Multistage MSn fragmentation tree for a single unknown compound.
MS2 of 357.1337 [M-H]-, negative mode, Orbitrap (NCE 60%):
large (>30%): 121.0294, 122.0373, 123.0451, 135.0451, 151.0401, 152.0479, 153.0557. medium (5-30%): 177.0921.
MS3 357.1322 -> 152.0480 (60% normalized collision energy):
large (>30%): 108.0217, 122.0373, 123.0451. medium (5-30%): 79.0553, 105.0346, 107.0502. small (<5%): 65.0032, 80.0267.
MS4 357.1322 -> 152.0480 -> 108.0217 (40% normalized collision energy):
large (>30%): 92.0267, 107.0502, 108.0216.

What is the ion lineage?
C20H21O6- -(C12H13O3)-> C8H8O3- -(C2H4O)-> C6H4O2-
Question: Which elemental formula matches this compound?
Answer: C20H22O6
Question: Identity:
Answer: 2-Hydroxy-6-[2-hydroxy-6-(hydroxymethyl)-4-methyl-phenoxy]-3-(3-methylbut-2-enyl)benzoic acid
Question: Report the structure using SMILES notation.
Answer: CC(C)=CCc1ccc(Oc2c(O)cc(C)cc2CO)c(C(=O)O)c1O
